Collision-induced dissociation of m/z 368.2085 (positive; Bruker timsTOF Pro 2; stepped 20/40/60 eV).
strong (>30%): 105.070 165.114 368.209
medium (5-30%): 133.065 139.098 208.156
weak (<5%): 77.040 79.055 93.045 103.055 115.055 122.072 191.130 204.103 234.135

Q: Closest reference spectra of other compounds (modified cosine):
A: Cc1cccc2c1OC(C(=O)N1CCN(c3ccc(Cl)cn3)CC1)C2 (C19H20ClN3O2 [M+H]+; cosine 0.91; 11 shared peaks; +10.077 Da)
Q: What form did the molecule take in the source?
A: [M+H]+
Q: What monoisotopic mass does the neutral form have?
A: 367.2008
Q: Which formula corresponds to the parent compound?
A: C20H25N5O2
Q: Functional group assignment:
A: amide; benzene ring; piperazine; pyrimidine
Q: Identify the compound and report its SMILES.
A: Cc1cccc2c1OC(C(=O)N1CCN(c3ccnc(N(C)C)n3)CC1)C2
Q: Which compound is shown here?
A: N,N-dimethyl-4-[4-(7-methyl-2,3-dihydro-1-benzofuran-2-carbonyl)piperazin-1-yl]pyrimidin-2-amine
